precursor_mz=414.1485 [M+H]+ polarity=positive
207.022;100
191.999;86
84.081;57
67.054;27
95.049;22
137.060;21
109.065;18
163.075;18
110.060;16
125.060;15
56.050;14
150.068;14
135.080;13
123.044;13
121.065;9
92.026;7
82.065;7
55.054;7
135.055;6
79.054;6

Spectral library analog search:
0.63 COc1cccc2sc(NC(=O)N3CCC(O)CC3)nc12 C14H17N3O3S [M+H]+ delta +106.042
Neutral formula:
C21H23N3O4S
What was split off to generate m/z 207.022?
C12H17NO2
Key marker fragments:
84.081 = tetrahydropyridinium (piperidine type)
Calculate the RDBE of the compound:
12
Compound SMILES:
COc1ccc(OC2CCN(C(=O)Nc3nc4c(OC)cccc4s3)CC2)cc1
Any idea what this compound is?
N-(4-methoxy-1,3-benzothiazol-2-yl)-4-(4-methoxyphenoxy)piperidine-1-carboxamide
Instrument:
Orbitrap ID-X
CE:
NCE 60%
